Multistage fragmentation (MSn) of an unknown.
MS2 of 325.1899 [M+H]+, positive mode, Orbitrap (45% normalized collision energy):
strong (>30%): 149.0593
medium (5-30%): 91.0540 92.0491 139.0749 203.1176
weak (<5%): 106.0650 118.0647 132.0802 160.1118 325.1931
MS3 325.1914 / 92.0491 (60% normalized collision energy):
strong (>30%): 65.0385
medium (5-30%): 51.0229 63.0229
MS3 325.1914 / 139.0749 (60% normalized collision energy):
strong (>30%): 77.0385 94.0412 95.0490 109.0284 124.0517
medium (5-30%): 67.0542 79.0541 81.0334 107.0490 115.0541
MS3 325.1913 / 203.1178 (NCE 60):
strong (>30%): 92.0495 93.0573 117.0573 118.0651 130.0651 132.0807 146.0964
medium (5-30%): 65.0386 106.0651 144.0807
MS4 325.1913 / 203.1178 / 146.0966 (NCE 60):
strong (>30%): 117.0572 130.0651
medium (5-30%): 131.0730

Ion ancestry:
C20H25N2O2+, minus C14H19NO2 gives C6H6N+
C20H25N2O2+, minus C8H10O gives C12H15N2O+, minus C2H3NO gives C10H12N+
- Molecular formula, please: C20H24N2O2
- Best-matching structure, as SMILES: COc1cc(C(=O)N2CCC(Cc3cccnc3)CC2)ccc1C
